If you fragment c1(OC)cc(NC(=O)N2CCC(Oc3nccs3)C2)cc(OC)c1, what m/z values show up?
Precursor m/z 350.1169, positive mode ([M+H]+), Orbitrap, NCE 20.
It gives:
+ [<5%]: [350.115]
++ [5-30%]: [171.058 / 180.065 / 197.038]
+++ [>30%]: [70.065 / 249.124]
